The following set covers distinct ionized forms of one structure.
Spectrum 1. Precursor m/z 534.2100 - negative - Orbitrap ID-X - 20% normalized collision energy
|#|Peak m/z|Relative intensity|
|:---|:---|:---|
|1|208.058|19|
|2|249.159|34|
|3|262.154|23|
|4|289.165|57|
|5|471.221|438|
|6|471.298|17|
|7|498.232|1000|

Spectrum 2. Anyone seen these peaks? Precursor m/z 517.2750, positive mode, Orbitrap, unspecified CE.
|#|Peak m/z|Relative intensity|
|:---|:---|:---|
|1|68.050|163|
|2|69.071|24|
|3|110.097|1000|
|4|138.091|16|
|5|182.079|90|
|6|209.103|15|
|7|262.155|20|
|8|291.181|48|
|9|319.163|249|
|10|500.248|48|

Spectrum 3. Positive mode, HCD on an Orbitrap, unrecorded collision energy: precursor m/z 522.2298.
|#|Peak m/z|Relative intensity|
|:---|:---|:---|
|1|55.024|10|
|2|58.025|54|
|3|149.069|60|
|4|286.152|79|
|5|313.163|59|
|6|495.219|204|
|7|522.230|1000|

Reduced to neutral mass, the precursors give 499.2406 from 534.2100 as [M+Cl]-, 499.2412 from 517.2750 as [M+NH4]+, 499.2406 from 522.2298 as [M+Na]+.
FORMULA	C23H32F3N5O4
FRAGMENTS	from the [M+NH4]+ precursor, 500.248 C23H33F3N5O4+; 319.163 C15H22F3N2O2+; 291.181 C15H23N4O2+; 182.079 C7H11F3NO+; 110.097 C7H12N+
SMILES	CC(C)(C)C(NC(=O)C(F)(F)F)C(=O)N1CC2C(C1C(=O)NC(C#N)CC1CCNC1=O)C2(C)C
NAME	Nirmatrelvir
